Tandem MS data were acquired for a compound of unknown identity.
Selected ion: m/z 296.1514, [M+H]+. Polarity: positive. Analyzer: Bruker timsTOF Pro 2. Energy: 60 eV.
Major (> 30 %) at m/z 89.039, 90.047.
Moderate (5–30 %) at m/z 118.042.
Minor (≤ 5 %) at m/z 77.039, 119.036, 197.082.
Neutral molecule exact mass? 295.1433
What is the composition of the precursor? C16H18N5O+
MS2 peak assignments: 90.047 C7H6+, 89.039 C7H5+
Determine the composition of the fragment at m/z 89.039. C7H5+
Seeing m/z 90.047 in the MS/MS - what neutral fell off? C9H12N5O
Which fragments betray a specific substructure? 77.039 = phenyl
Neutral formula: C16H17N5O
Index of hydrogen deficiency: 11
Structural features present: tertiary amine, aniline nitrogen, nitrile, benzene ring, pyrrolidine, pyrazole
Structure, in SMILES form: N#Cc1cnn(C(=O)c2ccc(CN3CCCC3)cc2)c1N
